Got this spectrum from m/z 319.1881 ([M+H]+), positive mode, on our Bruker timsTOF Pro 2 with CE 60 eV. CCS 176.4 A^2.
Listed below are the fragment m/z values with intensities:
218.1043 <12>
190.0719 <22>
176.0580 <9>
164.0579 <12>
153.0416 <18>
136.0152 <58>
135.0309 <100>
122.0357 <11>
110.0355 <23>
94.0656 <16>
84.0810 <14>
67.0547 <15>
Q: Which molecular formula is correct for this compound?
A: C15H22N6O2
Q: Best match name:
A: 1-{1-tert-butyl-4-oxo-1H,4H,5H-pyrazolo[3,4-d]pyrimidin-6-yl}piperidine-3-carboxamide
Q: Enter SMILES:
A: C1CCN(c2nc3c(cnn3C(C)(C)C)c(=O)[nH]2)CC1C(N)=O
